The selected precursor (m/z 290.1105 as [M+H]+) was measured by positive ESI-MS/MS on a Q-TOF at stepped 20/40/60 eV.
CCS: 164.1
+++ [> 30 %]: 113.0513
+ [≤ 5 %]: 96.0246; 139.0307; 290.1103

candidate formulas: C15H13F2N3O (+1.9 ppm), C10H13F6N3 (+6.4 ppm), C8H10F3N9 (+7.3 ppm), C9H16ClN7O2 (-7.5 ppm), C8H19NO10 (+8.1 ppm); 31 CHNOPSFCl formulas within 10 ppm
formula: C15H13F2N3O
groups: urea, benzene ring, pyridine, aryl fluoride
smiles: C1(NC(=O)Nc2ccncc2F)CC1c1ccccc1F
